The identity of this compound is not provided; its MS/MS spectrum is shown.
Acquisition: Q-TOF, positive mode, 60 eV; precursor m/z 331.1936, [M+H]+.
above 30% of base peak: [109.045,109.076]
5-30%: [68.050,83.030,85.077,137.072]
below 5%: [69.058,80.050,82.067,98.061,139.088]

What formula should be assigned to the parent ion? C18H24FN4O+. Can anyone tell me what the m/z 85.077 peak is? C4H9N2+. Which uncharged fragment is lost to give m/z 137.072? C11H15FN2. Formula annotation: C18H23FN4O. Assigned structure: C1CN(Cc2cccc(F)c2)CCN1C(=O)Cc1c(C)n[nH]c1C.
